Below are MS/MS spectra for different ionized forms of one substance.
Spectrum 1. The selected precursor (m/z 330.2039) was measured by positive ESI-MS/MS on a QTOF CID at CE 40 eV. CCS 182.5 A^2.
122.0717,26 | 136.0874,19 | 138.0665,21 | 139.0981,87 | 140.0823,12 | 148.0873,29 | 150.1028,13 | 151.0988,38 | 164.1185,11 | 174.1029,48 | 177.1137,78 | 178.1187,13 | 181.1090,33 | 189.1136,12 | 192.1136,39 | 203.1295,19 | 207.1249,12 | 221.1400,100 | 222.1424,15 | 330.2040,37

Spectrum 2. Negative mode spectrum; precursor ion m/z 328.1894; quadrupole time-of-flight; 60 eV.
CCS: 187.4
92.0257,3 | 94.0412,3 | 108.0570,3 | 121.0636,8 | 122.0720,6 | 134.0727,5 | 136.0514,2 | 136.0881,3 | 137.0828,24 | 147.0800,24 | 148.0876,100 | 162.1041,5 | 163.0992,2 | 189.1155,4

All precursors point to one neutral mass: 329.1966 from 330.2039 as [M+H]+, 329.1967 from 328.1894 as [M-H]-.
Q: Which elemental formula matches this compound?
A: C16H23N7O
Q: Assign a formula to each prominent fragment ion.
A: from the [M-H]- precursor, 162.1041 C9H12N3-, 148.0876 C8H10N3-, 137.0828 C6H9N4-, 134.0727 C7H8N3-, 122.0720 C6H8N3-
Q: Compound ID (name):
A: N4-{[(2R,5S)-5-(3-cyclopropyl-1H-1,2,4-triazol-5-yl)oxolan-2-yl]methyl}-N2,N2-dimethylpyrimidine-2,4-diamine
Q: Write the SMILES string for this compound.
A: CN(C)c1nccc(NCC2CCC(c3nc(C4CC4)n[nH]3)O2)n1
